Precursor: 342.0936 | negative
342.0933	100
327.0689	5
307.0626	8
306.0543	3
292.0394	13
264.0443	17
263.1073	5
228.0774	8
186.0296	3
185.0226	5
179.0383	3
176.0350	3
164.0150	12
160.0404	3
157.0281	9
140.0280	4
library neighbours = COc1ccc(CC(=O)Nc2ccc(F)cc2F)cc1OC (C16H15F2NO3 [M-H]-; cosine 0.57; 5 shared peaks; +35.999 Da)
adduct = [M-H]-
candidate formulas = C8H17F4N3O7 (+1.8 ppm), C14H18FN3O4S (+2.0 ppm), C25H13NO (+3.4 ppm), C10H18FN3O9 (-5.3 ppm), C13H17F4NO5 (-9.9 ppm); 77 CHNOPSFCl formulas within 10 ppm
formula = C14H18FN3O4S
precursor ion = C14H17FN3O4S-
smiles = COc1cc(F)c(S(=O)(=O)Nc2ccnn2C(C)C)cc1OC
name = 2-fluoro-4,5-dimethoxy-N-[1-(propan-2-yl)-1H-pyrazol-5-yl]benzene-1-sulfonamide
instrument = Bruker timsTOF Pro 2
collision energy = 20/40/60 eV combined
ccs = 176.0
